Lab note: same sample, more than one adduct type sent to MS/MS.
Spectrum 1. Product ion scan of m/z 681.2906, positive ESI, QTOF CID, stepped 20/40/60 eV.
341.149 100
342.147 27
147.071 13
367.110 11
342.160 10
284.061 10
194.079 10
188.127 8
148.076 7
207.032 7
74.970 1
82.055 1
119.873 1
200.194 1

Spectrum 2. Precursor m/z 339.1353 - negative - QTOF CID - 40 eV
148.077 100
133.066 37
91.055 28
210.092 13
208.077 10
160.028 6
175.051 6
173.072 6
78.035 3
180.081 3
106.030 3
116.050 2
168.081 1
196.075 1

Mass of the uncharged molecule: 340.1417 from 681.2906 as [2M+H]+, 340.1426 from 339.1353 as [M-H]-.
Formula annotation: C19H20N2O4. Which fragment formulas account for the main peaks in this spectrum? from the [2M+H]+ precursor, 341.149 C19H21N2O4+, 148.076 C9H10NO+. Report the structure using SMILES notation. c1c(C)cc(C(=O)O)cc1C(=O)N(C)C1CCOC1c1cccnc1.
